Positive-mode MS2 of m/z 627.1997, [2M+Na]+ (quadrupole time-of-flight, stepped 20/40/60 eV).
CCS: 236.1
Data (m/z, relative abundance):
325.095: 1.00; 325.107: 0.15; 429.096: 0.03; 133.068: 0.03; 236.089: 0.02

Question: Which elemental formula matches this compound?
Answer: C16H15FN2O3
Question: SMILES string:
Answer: O=C(NCc1cccc2c1OCCO2)Nc1ccccc1F
